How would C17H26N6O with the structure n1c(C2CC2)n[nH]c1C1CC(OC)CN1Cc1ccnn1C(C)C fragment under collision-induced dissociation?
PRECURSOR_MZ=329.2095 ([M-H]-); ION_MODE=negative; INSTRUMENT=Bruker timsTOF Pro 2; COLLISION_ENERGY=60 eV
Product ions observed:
175.100 20 = C9H11N4-, 173.082 66 = C9H9N4-, 172.075 6, 162.067 12 = C8H8N3O-, 160.089 28 = C9H10N3-, 147.079 9, 135.071 12, 134.072 62 = C7H8N3-, 133.051 28 = C6H5N4-, 121.064 100, 105.046 10 = C6H5N2-, 91.028 9
Ion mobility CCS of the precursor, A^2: 193.7
